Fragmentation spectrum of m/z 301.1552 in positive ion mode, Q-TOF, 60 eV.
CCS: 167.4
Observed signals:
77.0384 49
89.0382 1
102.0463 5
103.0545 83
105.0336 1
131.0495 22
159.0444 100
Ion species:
[M+H]+
So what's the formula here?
C17H20N2O3
Annotated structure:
Cc1oc2ccccc2c1C(=O)N1CC2OCCN(C)C2C1
